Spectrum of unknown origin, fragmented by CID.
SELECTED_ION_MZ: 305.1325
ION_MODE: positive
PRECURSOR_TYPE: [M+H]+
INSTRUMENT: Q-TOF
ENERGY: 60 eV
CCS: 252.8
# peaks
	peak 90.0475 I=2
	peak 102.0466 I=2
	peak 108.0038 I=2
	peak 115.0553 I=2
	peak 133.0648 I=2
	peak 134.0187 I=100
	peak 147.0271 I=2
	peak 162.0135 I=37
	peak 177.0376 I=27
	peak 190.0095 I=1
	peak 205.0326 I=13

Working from [M+H]+: M = 305.1325 - 1.0073 = 304.1252 Da.
Accurate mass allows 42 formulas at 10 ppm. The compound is C16H20N2O2S (+2.2 ppm, 8 rings plus double bonds).
Product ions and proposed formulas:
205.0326 C11H9O2S+, loss of C5H12N2
177.0376 C10H9OS+, loss of C6H12N2O
162.0135 C9H6OS+, loss of C7H15N2O
134.0187 C8H6S+, loss of C8H15N2O2
Interpreted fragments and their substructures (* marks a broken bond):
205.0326 *C(=O)c1sc2ccc(OC)cc2c1C
177.0376 *c1sc2ccc(OC)cc2c1C
The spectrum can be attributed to 5-methoxy-N,3-dimethyl-N-(pyrrolidin-3-yl)-1-benzothiophene-2-carboxamide, C16H20N2O2S, COc1ccc2sc(C(=O)N(C)C3CCNC3)c(C)c2c1.
